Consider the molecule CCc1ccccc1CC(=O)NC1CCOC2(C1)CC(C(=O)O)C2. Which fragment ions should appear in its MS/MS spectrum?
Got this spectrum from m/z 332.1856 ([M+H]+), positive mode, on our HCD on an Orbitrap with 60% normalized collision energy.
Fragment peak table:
55.018:0.09 [C3H3O+]
55.054:0.07 [C4H7+]
56.050:0.28 [C3H6N+]
67.054:0.06 [C5H7+]
74.060:0.13 [C3H8NO+]
79.054:0.06 [C6H7+]
91.054:0.41 [C7H7+]
93.070:0.47 [C7H9+]
95.049:0.18 [C6H7O+]
105.070:0.08 [C8H9+]
117.070:0.07 [C9H9+]
119.086:1.00 [C9H11+]
